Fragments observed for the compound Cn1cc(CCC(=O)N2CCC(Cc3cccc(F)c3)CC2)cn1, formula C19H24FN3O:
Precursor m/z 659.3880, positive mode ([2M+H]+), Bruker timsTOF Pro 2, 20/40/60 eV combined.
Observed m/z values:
strong (>30%): 194.1332 [C12H17FN+] 330.1980 [C19H25FN3O+]
medium (5-30%): 173.1320
weak (<5%): 137.0712 [C7H9N2O+]
